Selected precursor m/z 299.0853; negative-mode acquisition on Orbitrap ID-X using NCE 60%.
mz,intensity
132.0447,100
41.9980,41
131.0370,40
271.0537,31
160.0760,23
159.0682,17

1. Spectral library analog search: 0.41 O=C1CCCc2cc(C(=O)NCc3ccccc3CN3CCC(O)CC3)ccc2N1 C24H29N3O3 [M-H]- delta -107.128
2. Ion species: [M-H]-
3. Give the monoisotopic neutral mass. 300.0932
4. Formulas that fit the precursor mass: C13H14F2N2O4 (+1.4 ppm), C16H16N2O2S (-2.2 ppm), C17H17O3P (+3.5 ppm); 24 CHNOPSFCl formulas within 5 ppm
5. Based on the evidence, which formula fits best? C16H16N2O2S
6. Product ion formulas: 132.0447 C8H6NO-, 131.0370 C8H5NO-, 41.9980 CNO-
7. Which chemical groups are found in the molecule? amide, lactam, benzene ring, thiophene
8. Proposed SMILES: C1C(=O)N(CC)c2ccc(C(=O)NCc3cccs3)cc21
9. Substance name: 1-ETHYL-2-OXO-N-[(THIOPHEN-2-YL)METHYL]-2,3-DIHYDRO-1H-INDOLE-5-CARBOXAMIDE
